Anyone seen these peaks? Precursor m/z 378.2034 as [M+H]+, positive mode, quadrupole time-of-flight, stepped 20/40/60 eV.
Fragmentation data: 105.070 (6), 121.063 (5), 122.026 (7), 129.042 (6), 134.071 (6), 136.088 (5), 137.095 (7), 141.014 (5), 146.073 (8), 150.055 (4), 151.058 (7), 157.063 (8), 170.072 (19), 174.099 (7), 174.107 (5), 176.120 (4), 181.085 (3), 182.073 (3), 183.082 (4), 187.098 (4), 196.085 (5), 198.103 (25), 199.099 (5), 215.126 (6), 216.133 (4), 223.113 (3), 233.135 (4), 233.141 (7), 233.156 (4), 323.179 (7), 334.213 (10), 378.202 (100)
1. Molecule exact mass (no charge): 377.1964
2. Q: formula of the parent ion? C20H24N7O+
3. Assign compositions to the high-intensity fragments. 233.141 C12H17N4O+, 198.103 C12H12N3+, 170.072 C10H8N3+, 146.073 C8H8N3+, 134.071 C7H8N3+
4. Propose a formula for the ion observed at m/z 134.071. C7H8N3+
5. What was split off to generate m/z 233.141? C8H7N3
6. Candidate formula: C20H23N7O
7. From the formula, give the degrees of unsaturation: 13
8. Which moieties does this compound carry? amide, aniline nitrogen, pyridine, pyrrolidine, pyrimidine
9. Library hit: N,4,5-trimethyl-6-[(3R)-3-[(1,7-naphthyridin-8-yl)amino]pyrrolidin-1-yl]pyrimidine-2-carboxamide
10. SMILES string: CNC(=O)c1nc(C)c(C)c(N2CCC(Nc3nccc4cccnc34)C2)n1
